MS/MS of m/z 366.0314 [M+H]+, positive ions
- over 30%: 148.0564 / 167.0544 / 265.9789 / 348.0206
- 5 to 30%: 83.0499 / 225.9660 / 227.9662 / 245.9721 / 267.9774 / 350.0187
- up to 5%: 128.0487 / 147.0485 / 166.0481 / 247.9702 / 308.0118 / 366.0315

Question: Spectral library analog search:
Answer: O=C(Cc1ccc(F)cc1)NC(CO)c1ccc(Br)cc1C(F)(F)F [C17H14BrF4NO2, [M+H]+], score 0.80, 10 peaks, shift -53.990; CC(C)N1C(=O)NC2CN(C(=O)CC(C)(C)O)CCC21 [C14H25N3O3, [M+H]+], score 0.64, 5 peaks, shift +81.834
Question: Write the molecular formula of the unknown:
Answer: C14H15BrF3NO2
Question: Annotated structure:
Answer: c1(C(CO)NC(=O)C2CCC2)ccc(Br)cc1C(F)(F)F
Question: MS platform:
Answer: Bruker timsTOF Pro 2
Question: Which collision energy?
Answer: stepped 20/40/60 eV
Question: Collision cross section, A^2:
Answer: 172.6
